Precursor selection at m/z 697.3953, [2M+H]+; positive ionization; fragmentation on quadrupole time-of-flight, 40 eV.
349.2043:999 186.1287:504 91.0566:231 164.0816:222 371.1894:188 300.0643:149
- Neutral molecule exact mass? 348.1950
- Elemental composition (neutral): C21H24N4O
- Structure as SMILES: Cn1cc(NC(=O)N2C3C=C(c4ccccc4)CC2CC3)c(C2CC2)n1
- Annotated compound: N-(3-cyclopropyl-1-methyl-1H-pyrazol-4-yl)-3-phenyl-8-azabicyclo[3.2.1]oct-2-ene-8-carboxamide
